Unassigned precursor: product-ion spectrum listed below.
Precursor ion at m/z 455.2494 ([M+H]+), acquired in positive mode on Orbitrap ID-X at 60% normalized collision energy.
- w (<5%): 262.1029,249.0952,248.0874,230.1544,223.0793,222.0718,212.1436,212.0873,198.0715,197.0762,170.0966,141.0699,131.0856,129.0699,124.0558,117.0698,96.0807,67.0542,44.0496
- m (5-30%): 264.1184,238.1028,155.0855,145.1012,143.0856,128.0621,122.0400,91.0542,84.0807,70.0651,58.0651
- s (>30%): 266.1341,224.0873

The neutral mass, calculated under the [M+H]+ assumption, is 455.2494 - 1.0073 = 454.2421 Da.
61 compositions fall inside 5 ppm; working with C30H31FN2O (+0.2 ppm; RDBE 16).
Reading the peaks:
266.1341 C18H17FN+, loss of C12H15NO
264.1184 C18H15FN+, loss of C12H17NO
238.1028 C16H13FN+, loss of C14H19NO
224.0873 C15H11FN+, loss of C15H21NO
143.0856 C11H11+, loss of C19H21FN2O
128.0621 C10H8+, loss of C20H24FN2O
91.0542 C7H7+, loss of C23H25FN2O; benzyl/tropylium
84.0807 C5H10N+, loss of C25H22FNO; tetrahydropyridinium (piperidine type)
70.0651 C4H8N+, loss of C26H24FNO
Record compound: Siramesine [C30H31FN2O] Fc1ccc(-n2cc(CCCCN3CCC4(CC3)OCc3ccccc34)c3ccccc32)cc1
Chemical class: Pyrroles / Substituted pyrroles
